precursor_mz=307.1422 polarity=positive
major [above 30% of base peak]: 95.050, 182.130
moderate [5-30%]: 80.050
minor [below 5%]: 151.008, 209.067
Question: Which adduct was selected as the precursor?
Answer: [M+Na]+
Question: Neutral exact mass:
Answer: 284.1525
Question: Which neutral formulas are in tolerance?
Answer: C17H20N2O2 (+1.8 ppm), C12H21ClN6 (+4.8 ppm), C10H17FN8O (+7.2 ppm), C12H26FO4P (-8.1 ppm); 22 CHNOPSFCl formulas within 10 ppm
Question: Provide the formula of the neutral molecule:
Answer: C17H20N2O2
Question: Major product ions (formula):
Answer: 209.067 C11H10N2NaO+, 95.050 C6H7O+, 80.050 C5H6N+
Question: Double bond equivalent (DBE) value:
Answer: 9
Question: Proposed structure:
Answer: COC1(C(C)NC(=O)c2nccc3ccccc23)CCC1
Question: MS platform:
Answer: Bruker timsTOF Pro 2
Question: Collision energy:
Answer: 40 eV
Question: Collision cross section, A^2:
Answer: 179.8
